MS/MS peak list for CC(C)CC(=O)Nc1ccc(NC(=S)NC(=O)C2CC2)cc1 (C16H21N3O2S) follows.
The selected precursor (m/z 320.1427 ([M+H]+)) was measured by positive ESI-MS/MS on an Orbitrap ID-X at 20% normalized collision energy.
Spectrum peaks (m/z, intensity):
# above 30% of base peak
252.1166 235.0901 86.0600 193.1337
# 5-30%
320.1432 69.0334
# below 5%
218.1291 177.1025
